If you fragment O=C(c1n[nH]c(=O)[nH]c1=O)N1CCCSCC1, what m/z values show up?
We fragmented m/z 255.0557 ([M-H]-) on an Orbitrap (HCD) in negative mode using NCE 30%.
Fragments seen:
+++, over 30%	41.9981,112.0398,150.0553,184.0430,255.0550
++, 5 to 30%	106.0657,110.0242,116.0534
+, up to 5%	58.9955
